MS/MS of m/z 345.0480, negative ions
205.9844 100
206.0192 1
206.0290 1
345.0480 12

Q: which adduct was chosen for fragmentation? [M-H]-. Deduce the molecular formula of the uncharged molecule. C15H14N4O2S2. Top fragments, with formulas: 205.9844 C8H4N3S2-. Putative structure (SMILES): C=CC1OCCC1NC(=O)Nc1nc2ccc3scnc3c2s1. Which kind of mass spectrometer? Orbitrap ID-X. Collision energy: 20% (normalized).
